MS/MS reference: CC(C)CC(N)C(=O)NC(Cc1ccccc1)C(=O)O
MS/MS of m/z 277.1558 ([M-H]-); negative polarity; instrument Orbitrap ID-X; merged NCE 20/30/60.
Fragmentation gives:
- low: 112.076
- mid: 41.998,91.055,147.045,164.071,233.165
- high: 129.103,277.155
